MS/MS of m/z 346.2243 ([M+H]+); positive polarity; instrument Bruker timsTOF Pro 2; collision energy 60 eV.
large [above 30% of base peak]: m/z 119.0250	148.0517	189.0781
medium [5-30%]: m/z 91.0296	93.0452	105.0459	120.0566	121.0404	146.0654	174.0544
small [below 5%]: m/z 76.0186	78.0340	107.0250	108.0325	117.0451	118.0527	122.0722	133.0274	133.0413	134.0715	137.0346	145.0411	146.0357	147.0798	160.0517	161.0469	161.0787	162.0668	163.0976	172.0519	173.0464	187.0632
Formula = C18H27N5O2
Smiles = Cc1nn(C)c2ncc(NC(=O)NCCOC3CCCCC3C)cc12
Name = 3-{1,3-dimethyl-1H-pyrazolo[3,4-b]pyridin-5-yl}-1-{2-[(2-methylcyclohexyl)oxy]ethyl}urea
